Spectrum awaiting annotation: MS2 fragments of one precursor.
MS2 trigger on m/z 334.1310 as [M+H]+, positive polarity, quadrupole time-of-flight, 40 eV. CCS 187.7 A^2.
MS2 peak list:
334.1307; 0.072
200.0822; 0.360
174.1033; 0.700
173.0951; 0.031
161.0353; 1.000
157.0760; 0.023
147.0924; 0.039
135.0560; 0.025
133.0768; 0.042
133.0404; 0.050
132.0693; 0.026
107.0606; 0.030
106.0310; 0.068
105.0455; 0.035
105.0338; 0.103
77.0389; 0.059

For [M+H]+ the neutral molecule weighs 334.1310 - 1.0073 = 333.1237.
Of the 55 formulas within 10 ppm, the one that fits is C18H15N5O2 (+3.4 ppm, RDBE 14).
Consistent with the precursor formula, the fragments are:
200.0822 C11H10N3O+, loss of C7H6N2O
174.1033 C10H12N3+, loss of C8H4N2O2
161.0353 C8H5N2O2+, loss of C10H11N3
133.0404 C7H5N2O+, loss of C11H11N3O
105.0455 C6H5N2+, loss of C12H11N3O2
105.0338 C7H5O+, loss of C11H11N5O
77.0389 C6H5+, loss of C12H11N5O2; phenyl
Correct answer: Cn1nccc1-c1cccc(NC(=O)c2cc(-c3ccco3)[nH]n2)c1 with formula C18H15N5O2
